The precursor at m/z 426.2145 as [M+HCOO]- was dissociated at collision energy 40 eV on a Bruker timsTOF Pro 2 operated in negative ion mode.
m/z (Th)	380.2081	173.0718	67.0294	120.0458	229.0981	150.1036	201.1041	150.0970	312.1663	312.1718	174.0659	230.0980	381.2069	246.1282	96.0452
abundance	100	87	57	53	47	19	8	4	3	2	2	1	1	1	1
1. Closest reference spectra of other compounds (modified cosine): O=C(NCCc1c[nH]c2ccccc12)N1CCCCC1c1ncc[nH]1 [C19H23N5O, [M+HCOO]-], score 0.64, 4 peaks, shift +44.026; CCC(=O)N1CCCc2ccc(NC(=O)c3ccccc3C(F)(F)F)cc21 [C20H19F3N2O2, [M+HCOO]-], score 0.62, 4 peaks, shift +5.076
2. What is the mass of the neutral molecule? 381.2165
3. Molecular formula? C21H27N5O2
4. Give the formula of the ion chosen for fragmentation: C22H28N5O4-
5. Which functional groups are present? amide; urea; benzene ring; piperidine; imidazole
6. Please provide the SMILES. O=C(NC1CCN(C(=O)c2ccccc2)CC1)N1CCC(n2ccnc2)CC1
